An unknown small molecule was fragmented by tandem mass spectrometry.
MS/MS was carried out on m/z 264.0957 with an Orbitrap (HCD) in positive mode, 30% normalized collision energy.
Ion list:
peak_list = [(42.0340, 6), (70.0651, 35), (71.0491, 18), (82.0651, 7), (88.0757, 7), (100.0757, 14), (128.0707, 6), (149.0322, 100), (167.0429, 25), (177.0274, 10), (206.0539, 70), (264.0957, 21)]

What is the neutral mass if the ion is [M+H]+? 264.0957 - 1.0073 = 263.0884 Da.
How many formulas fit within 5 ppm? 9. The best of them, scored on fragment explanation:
C11H16F2NO2P -0.9 ppm, 66%
C10H12F3N3O2 +1.0 ppm, 100%
C8H9N9O2 +1.9 ppm, 97%
The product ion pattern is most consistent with C10H12F3N3O2 (mass error +1.0 ppm, RDBE 5).
What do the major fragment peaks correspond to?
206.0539 C7H7F3N3O+, loss of C3H6O
177.0274 C6H4F3N2O+, loss of C4H9NO
149.0322 C5H4F3N2+, loss of C5H9NO2
100.0757 C5H10NO+, loss of C5H3F3N2O
88.0757 C4H10NO+, loss of C6H3F3N2O
71.0491 C4H7O+, loss of C6H6F3N3O
70.0651 C4H8N+, loss of C6H5F3N2O2
Candidate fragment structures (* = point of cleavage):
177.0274 *C(=O)Cn1ccc(C(F)(F)F)n1
149.0322 *Cn1ccc(C(F)(F)F)n1
88.0757 *N1CC(CO)C1
71.0491 *CC(C*)CO
The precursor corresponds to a C10H12F3N3O2 species with structure O=C(Cn1ccc(C(F)(F)F)n1)N1CC(CO)C1.
